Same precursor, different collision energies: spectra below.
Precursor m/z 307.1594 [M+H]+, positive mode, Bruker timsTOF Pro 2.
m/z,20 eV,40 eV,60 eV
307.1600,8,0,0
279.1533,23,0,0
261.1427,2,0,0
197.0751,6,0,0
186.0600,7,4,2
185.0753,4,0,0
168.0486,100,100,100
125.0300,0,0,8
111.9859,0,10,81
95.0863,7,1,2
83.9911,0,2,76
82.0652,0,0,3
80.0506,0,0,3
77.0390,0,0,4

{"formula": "C15H22N4OS", "smiles": "CC(C)(C)c1nc(C(=O)N2CCCC(C3(C)N=N3)C2)cs1"}
